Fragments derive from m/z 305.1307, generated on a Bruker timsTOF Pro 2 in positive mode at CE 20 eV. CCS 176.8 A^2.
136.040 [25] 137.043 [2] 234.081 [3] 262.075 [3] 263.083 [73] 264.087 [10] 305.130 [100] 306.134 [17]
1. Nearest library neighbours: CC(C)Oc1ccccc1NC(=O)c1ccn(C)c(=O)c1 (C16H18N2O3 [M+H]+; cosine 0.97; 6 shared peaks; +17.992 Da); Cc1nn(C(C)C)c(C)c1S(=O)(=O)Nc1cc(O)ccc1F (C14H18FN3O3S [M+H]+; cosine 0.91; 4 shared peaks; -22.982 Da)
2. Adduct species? [M+H]+
3. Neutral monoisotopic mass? 304.1223
4. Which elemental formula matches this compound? C16H17FN2O3
5. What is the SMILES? CC(C)Oc1cc(F)ccc1NC(=O)c1ccn(C)c(=O)c1
